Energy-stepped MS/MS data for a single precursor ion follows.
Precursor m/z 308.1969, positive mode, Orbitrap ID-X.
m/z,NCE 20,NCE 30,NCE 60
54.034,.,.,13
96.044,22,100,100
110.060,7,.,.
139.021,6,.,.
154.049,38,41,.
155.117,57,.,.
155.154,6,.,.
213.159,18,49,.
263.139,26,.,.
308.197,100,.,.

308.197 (C16H26N3O3+) is most intense at low collision energy but is overtaken by 96.044 (C5H6NO+) at high collision energy.
{"adduct": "[M+H]+", "fragments": "263.139 C14H19N2O3+, 213.159 C11H21N2O2+, 155.117 C8H15N2O+, 154.049 C7H8NO3+, 96.044 C5H6NO+, 54.034 C3H4N+", "formula": "C16H25N3O3", "smiles": "C12(CCCN1C)CCN(C(=O)COCc1ncc(C)o1)CC2"}
